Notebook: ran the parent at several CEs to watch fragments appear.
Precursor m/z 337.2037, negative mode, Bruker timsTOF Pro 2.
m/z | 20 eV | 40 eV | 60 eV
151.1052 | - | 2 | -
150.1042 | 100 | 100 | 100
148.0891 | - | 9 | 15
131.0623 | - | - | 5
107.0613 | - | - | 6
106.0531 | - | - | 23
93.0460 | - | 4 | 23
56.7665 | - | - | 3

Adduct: [M-H]-
Formula: C20H26N4O
Smiles: O=C(NC(c1ccccc1)C1CCC1)N1CCC(c2c[nH]cn2)CC1
